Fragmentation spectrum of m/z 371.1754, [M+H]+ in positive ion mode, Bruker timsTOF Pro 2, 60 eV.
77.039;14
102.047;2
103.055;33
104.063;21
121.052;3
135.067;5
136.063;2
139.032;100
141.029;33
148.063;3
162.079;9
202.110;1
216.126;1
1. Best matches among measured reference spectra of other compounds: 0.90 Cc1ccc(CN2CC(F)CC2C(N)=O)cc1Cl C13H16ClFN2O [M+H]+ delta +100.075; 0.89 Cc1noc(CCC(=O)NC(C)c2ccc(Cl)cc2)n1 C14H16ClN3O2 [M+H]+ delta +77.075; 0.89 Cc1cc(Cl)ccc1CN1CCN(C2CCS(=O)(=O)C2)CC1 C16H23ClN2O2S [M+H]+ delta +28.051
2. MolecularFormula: C19H23ClN6
3. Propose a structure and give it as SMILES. c1cc(C)cc(Cl)c1CNCC1CCCN(c2nccn3cnnc23)C1
